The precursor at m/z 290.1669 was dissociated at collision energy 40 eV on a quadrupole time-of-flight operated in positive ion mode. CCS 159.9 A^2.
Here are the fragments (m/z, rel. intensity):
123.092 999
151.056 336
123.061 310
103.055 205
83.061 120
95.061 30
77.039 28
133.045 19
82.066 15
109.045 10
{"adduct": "[M+H]+", "formula": "C16H20FN3O", "smiles": "CCC(NC1CCOc2ccc(F)cc21)c1nccn1C"}
